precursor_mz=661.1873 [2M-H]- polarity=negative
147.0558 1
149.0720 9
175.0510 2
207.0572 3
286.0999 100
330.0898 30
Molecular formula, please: C16H14FN3O4
Degrees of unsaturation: 11
Which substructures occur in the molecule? carboxylic acid; amide; benzene ring; pyridine; aryl fluoride
Enter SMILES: CN(CC(=O)Nc1cccc(F)c1)C(=O)c1ccc(C(=O)O)nc1
Which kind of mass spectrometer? Bruker timsTOF Pro 2
Which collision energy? 40 eV
CCS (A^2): 245.5
